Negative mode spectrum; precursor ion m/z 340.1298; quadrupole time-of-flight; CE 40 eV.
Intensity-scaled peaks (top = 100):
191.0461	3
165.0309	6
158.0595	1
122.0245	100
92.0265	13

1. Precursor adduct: [M-H]-
2. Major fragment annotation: 165.0309 C7H5N2O3-, 122.0245 C6H4NO2-
3. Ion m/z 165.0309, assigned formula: C7H5N2O3-
4. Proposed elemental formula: C18H19N3O4
5. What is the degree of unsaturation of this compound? 11
6. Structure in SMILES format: c1cccc(OC)c1N1CCC(NC(=O)c2ccc([N+](=O)[O-])cc2)C1
7. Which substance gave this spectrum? N-[1-(2-methoxyphenyl)pyrrolidin-3-yl]-4-nitrobenzamide
